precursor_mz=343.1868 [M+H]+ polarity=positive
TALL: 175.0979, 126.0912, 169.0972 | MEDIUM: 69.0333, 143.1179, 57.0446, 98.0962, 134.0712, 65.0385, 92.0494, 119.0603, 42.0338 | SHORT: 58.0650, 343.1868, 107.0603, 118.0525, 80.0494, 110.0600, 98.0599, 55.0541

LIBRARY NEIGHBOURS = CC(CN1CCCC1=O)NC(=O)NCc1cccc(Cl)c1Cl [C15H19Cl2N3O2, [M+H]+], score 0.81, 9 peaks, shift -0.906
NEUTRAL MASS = 342.1804
FORMULA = C17H22N6O2
GROUPS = lactam, urea, benzene ring
SMILES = Cc1nc(-c2cccc(NC(=O)NC(C)CN3CCCC3=O)c2)n[nH]1
INSTRUMENT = Orbitrap ID-X, MSn scans merged into one pseudo-MS2
COLLISION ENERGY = NCE 15/20/30/40/60 merged
